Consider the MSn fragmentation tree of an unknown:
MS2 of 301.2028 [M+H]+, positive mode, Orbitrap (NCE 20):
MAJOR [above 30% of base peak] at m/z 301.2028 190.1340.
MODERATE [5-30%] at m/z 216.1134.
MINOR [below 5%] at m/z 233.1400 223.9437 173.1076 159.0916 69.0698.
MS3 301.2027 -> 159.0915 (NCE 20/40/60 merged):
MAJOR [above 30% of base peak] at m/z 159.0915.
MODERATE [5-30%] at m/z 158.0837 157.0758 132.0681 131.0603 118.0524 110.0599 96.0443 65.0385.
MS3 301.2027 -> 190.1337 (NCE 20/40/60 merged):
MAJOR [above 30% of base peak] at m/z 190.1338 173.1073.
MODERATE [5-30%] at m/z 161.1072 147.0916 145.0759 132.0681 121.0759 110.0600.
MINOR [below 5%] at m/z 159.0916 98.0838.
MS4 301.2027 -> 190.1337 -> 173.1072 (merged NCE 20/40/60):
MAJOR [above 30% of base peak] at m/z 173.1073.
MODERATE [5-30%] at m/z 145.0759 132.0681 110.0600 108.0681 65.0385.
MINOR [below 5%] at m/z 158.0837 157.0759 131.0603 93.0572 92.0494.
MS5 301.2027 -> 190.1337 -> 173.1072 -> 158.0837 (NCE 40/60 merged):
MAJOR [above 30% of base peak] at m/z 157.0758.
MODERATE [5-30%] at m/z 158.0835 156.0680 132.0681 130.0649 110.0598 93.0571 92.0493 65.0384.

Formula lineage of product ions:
C17H25N4O+ -(C7H14N2O)-> C10H11N2+
C17H25N4O+ -(C6H9NO)-> C11H16N3+ -(H3N)-> C11H13N2+ -(CH3)-> C10H10N2+
- Write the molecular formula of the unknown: C17H24N4O
- Structure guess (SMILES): CC(NC(=O)N1Cc2cccnc2N2CCCC2C1)C1CC1
